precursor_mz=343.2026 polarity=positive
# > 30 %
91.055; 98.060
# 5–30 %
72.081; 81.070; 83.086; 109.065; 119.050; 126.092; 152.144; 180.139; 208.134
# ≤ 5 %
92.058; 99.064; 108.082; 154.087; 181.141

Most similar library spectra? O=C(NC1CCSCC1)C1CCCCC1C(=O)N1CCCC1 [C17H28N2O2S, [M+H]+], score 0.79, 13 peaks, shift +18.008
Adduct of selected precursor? [M+H]+
So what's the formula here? C20H26N2O3
Determine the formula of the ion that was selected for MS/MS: C20H27N2O3+
Informative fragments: 91.055 = benzyl/tropylium
Sum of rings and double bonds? 9
What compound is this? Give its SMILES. O=C(NC1COc2ccccc21)C1CCCCC1C(=O)N1CCCC1
Instrument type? Bruker timsTOF Pro 2
CE: 60 eV
CCS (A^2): 186.4
